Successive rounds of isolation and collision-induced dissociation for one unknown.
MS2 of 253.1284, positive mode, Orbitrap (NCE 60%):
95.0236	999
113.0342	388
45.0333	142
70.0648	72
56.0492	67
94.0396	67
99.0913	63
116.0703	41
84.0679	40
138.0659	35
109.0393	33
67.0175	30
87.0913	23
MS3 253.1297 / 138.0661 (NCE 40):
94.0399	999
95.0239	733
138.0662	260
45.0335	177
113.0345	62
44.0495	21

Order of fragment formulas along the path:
C11H17N4O3+, minus C5H9NO2 gives C6H8N3O+
Ion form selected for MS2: [M+H]+. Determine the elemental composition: C11H16N4O3. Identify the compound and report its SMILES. COCC(=O)N1CCN(C(=O)c2ccn[nH]2)CC1.
